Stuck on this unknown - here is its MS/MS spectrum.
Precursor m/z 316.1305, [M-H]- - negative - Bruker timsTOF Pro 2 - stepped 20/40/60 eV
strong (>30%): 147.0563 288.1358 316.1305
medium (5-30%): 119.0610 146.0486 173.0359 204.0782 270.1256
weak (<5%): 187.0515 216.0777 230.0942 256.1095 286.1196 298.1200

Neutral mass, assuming [M-H]-: 316.1305 + 1.0073 = 317.1378 Da.
Only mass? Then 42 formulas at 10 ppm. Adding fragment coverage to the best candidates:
C16H19N3O4 +0.7 ppm, 96%
C9H19N9O2S -1.5 ppm, 84%
C12H23F3NO3P +3.2 ppm, 78%
C10H20N7O3P +3.9 ppm, 77%
Most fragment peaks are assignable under C16H19N3O4, so it is kept (+0.7 ppm, RDBE 9).
Candidate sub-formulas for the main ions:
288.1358 C15H18N3O3-, loss of carbon monoxide (CO)
270.1256 C15H16N3O2-, loss of CH2O2
204.0782 C10H10N3O2-, loss of C6H8O2
173.0359 C9H5N2O2-, loss of C7H13NO2
147.0563 C8H7N2O-, loss of C8H11NO3
Parts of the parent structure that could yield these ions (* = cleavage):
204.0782 *N(*)CC(=O)Nc1ccc2c(c1)CC(=O)N2
173.0359 *C(=O)Nc1ccc2c(c1)CC(=O)N2
147.0563 *Nc1ccc2c(c1)CC(=O)N2
The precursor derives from 2-(3-hydroxy-2-oxoazepan-1-yl)-N-(2-oxo-2,3-dihydro-1H-indol-5-yl)acetamide (C16H19N3O4), SMILES c1c(NC(=O)CN2CCCCC(O)C2=O)ccc2c1CC(=O)N2.
